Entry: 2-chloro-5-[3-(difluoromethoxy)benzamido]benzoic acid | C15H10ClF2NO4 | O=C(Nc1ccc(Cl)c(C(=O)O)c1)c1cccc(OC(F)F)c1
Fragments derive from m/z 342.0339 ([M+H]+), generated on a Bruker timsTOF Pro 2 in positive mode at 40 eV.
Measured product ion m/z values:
 Peak m/z Abundance       Ion
=============================
  95.0293      0.07    C6H4F+
 143.0313      0.16  C7H5F2O+
 171.0269      1.00 C8H5F2O2+
 204.0221      0.37
 237.0424      0.09 C14H7NO3+
 248.0134      0.11
 250.0077      0.16
 275.0148      0.11
